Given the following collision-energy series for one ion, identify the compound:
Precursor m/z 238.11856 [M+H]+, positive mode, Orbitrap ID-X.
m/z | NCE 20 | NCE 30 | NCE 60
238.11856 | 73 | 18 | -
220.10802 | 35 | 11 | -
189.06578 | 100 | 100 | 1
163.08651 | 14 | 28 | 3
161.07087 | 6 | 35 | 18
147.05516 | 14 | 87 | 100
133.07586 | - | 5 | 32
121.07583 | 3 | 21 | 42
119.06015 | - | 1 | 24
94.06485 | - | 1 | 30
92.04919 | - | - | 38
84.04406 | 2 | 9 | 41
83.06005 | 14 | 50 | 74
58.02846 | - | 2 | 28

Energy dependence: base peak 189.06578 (C10H9N2O2+) at low CE -> 147.05516 (C8H7N2O+) at high CE.
Question: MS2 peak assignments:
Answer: 220.10802 C11H14N3O2+, 189.06578 C10H9N2O2+, 163.08651 C9H11N2O+, 161.07087 C9H9N2O+, 147.05516 C8H7N2O+, 133.07586 C8H9N2+, 121.07583 C7H9N2+, 119.06015 C7H7N2+
Question: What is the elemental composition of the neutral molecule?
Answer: C11H15N3O3
Question: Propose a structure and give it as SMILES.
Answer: CN1C(=O)CCC(C(=O)O)C1c1ccnn1C
